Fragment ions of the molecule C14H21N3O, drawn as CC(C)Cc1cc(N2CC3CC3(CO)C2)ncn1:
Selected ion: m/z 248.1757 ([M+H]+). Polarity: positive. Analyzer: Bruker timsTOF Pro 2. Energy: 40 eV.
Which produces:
94.0529 0.081 C5H6N2+
109.0643 0.474
110.0716 0.254
121.0668 0.129
122.0716 0.156 C6H8N3+
134.0716 0.534 C7H8N3+
152.1186 0.675 C8H14N3+
160.0880 0.152 C9H10N3+
164.1186 0.747 C9H14N3+
174.1029 0.215 C10H12N3+
175.1127 0.138
176.1187 0.225 C10H14N3+
178.1341 0.198 C10H16N3+
186.1026 0.080 C11H12N3+
190.1341 0.159 C11H16N3+
191.1513 0.110
218.1655 1.000 C13H20N3+
230.1657 0.141 C14H20N3+
248.1760 0.223 C14H22N3O+
